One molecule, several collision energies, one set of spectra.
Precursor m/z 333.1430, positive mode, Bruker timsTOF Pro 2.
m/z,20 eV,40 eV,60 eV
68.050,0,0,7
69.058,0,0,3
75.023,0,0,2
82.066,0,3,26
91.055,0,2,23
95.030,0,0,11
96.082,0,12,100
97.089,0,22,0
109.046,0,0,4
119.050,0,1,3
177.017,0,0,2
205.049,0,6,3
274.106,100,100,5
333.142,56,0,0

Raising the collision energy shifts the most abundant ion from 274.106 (C13H15F3NO2+) to 96.082 (C6H10N+).
1. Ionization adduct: [M+H]+
2. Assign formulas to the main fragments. 274.106 C13H15F3NO2+, 97.089 C6H11N+, 96.082 C6H10N+, 82.066 C5H8N+
3. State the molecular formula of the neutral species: C15H19F3N2O3
4. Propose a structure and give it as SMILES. c1(OCCN2CCCC2C(=O)NC)ccc(OC(F)(F)F)cc1
